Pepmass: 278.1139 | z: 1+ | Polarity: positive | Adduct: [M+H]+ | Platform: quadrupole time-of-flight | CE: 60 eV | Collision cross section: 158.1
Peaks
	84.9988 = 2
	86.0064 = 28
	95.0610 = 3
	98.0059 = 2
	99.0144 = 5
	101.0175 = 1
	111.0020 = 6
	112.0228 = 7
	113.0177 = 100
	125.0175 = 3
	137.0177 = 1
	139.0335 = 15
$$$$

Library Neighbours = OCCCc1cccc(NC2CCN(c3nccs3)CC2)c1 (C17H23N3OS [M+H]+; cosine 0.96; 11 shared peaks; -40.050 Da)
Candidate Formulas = C11H17F2N3OS (+2.1 ppm), C14H11N7 (-3.5 ppm), C16H14F3N (-4.4 ppm); 20 CHNOPSFCl formulas within 10 ppm
Formula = C11H17F2N3OS
Smiles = C1CN(c2nccs2)CCC1NCC(F)(F)CO
